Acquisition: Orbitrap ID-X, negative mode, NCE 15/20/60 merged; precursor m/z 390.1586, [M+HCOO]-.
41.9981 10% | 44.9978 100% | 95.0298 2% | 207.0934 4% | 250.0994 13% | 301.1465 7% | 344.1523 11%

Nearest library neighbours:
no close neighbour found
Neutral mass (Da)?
345.1601
Candidate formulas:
C17H20FN5O2 (+0.9 ppm), C12H23F4N5S (-1.8 ppm), C17H28FNOS2 (+2.2 ppm), C12H20F5N5O (+4.6 ppm), C16H24FNO6 (+4.7 ppm); 22 CHNOPSFCl formulas within 5 ppm
Write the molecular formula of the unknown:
C17H20FN5O2
Main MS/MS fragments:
344.1523 C17H19FN5O2-; 250.0994 C12H13FN3O2-; 41.9981 CNO-
Which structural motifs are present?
amide, urea, benzene ring, piperazine, pyrazole, aryl fluoride
Resolved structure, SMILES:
Cc1[nH]ncc1CNC(=O)N1CCN(C(=O)c2cccc(F)c2)CC1
